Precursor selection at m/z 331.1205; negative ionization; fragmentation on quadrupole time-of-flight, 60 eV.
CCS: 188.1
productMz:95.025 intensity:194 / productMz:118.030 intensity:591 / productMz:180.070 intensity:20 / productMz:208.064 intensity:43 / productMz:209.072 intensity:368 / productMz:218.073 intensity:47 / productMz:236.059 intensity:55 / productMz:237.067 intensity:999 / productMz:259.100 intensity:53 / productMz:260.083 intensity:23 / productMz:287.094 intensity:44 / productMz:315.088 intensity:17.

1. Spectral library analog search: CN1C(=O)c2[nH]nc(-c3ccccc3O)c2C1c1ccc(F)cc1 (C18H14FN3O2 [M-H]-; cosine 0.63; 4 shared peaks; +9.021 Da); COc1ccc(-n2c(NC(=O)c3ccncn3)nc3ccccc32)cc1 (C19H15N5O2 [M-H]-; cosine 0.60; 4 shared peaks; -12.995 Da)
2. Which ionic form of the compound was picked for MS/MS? [M-H]-
3. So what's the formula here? C19H16N4O2
4. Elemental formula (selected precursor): C19H15N4O2-
5. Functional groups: methoxy, benzene ring, imidazole
6. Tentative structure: COc1cc2nc(-c3ccc(Oc4cnccn4)cc3)[nH]c2cc1C
